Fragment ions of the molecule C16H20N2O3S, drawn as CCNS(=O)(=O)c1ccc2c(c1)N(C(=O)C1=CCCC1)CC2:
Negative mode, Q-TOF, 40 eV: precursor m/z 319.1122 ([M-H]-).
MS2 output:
intense: m/z 108.0130,117.0584,181.0199,225.0701
moderate: m/z 180.0121,183.0677
faint: m/z 64.9710,115.0419
